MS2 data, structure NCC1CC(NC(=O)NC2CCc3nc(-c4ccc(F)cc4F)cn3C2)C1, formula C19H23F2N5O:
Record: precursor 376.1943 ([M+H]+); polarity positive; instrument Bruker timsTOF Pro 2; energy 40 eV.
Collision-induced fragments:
m/z (Th) & I(rel) \\
276.095 & 1.00 \\
233.089 & 0.09 \\
207.072 & 0.05 \\
193.058 & 0.05 \\
250.114 & 0.04 \\
376.194 & 0.04 \\
CCS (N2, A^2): 196.0
